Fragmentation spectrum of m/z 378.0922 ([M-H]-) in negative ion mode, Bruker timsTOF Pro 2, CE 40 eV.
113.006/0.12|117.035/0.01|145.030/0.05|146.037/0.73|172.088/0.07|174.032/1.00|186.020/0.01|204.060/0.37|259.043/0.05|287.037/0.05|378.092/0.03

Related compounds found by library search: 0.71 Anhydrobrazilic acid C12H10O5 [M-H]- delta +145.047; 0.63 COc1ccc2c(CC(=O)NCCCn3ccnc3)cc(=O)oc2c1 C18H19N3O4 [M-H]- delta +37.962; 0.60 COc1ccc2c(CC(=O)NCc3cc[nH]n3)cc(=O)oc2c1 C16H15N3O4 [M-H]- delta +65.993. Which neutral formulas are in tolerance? C20H17N3O3S (+1.1 ppm), C10H18FN9O2S2 (-3.7 ppm), C15H15F2N7OS (-8.5 ppm); 139 CHNOPSFCl formulas within 10 ppm. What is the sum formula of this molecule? C20H17N3O3S. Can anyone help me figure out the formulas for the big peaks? 287.037 C13H9N3O3S-, 204.060 C10H10N3S-, 172.088 C10H10N3-, 145.030 C9H5O2-. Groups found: phenol; thioether; benzene ring. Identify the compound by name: 4-{[(4-benzyl-5-methyl-4H-1,2,4-triazol-3-yl)sulfanyl]methyl}-7-hydroxy-2H-chromen-2-one. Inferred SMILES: Cc1nnc(SCc2cc(=O)oc3cc(O)ccc23)n1Cc1ccccc1.
